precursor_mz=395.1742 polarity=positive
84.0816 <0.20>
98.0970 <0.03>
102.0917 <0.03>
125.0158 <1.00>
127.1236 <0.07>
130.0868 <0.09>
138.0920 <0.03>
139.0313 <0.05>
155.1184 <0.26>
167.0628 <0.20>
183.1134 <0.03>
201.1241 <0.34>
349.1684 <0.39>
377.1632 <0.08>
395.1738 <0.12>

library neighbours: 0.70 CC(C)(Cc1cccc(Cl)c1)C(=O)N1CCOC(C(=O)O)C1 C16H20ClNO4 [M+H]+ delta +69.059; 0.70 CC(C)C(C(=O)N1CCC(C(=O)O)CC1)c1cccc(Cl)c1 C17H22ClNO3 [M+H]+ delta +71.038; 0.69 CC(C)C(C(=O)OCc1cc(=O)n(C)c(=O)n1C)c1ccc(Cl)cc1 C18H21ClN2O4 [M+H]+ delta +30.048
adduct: [M+H]+
neutral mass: 394.1659
formula: C20H27ClN2O4
precursor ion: C20H28ClN2O4+
fragments: 377.1632 C20H26ClN2O3+; 349.1684 C19H26ClN2O2+; 201.1241 C9H17N2O3+; 167.0628 C10H12Cl+; 155.1184 C8H15N2O+; 130.0868 C6H12NO2+; 125.0158 C7H6Cl+; 84.0816 C5H10N+
diagnostic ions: 125.0158 = chlorobenzyl
groups: carboxylic acid; amide; lactam; benzene ring; aryl chloride
smiles: C1CC(NC(=O)C(c2cccc(Cl)c2)C(C)C)C(=O)N1C(C(=O)O)C(C)C
instrument: Bruker timsTOF Pro 2
collision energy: stepped 20/40/60 eV
ccs: 197.9
